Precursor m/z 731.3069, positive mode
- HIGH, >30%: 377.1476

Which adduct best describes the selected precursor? [2M+Na]+. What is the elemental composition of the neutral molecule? C20H22N2O4. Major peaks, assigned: 377.1476 C20H22N2NaO4+. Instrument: Bruker timsTOF Pro 2. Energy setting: 40 eV. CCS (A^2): 272.2.
